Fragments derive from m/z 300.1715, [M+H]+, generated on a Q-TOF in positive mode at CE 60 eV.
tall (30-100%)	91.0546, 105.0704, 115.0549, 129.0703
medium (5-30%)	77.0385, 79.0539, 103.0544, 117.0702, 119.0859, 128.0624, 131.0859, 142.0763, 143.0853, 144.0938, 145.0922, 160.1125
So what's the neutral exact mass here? 299.1634. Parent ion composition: C17H22N3O2+. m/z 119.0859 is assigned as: C9H11+. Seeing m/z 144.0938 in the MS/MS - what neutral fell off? C6H10N3O2. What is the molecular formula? C17H21N3O2. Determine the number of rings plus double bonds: 9. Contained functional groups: urea, benzene ring. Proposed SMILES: Cc1cc(NC(=O)N2CCc3c(cccc3C(C)C)C2)no1.
